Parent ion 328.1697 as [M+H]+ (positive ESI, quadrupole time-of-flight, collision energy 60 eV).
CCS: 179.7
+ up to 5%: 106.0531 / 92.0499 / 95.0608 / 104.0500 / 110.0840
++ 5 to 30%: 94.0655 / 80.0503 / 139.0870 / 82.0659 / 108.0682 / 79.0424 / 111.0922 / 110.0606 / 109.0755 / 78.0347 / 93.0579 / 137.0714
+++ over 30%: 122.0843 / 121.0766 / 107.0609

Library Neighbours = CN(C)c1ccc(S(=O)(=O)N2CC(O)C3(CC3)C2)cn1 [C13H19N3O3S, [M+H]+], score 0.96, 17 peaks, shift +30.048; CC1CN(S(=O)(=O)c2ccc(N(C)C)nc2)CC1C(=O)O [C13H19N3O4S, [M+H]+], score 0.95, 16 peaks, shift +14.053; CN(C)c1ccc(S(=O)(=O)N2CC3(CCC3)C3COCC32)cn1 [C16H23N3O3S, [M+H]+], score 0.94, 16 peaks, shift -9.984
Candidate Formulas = C15H25N3O3S (+2.3 ppm), C11H24F2N5O2P (-3.5 ppm), C12H29N3O3S2 (-8.0 ppm), C13H24F3N3OS (+9.8 ppm); 35 CHNOPSFCl formulas within 10 ppm
Formula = C15H25N3O3S
Fragments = 122.0843 C7H10N2+; 121.0766 C7H9N2+; 107.0609 C6H7N2+
Smiles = c1cc(N(C)C)ncc1S(=O)(=O)N1CCCOC(C(C)C)C1
